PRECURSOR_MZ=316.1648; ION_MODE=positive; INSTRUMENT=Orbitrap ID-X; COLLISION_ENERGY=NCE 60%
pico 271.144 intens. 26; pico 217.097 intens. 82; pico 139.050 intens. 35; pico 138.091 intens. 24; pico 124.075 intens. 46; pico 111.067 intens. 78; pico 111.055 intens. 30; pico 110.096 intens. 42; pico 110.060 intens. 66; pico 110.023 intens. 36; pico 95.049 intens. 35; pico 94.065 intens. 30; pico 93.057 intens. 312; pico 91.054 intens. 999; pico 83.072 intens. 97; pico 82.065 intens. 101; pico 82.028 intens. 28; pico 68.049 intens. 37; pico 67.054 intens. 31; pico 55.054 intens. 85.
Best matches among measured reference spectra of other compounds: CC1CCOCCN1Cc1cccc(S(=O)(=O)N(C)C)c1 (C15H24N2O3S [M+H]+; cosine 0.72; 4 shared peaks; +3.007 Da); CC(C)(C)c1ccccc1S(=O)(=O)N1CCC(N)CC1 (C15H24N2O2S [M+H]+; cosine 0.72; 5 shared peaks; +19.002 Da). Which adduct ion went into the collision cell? [M+H]+. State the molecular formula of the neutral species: C17H21N3O3. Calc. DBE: 9. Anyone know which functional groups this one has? amide; imide; tertiary amine; benzene ring; piperidine. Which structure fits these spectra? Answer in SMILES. C1CN(C2CC(=O)N(Cc3ccccc3)C2=O)CCC1C(N)=O.
